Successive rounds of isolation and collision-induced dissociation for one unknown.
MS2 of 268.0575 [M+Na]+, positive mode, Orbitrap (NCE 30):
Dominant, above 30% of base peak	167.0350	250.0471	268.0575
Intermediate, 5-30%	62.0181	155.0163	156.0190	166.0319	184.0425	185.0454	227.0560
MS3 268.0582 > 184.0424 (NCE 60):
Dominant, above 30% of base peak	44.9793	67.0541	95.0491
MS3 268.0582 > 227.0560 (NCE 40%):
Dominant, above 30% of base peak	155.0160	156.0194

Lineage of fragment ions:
C13H11NNaO4+ -(C2HO)-> C11H10NNaO3+
Formula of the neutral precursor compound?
C13H11NO4
Structure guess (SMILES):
O=c1[nH]c(-c2ccccc2OC)ccc1C(=O)O
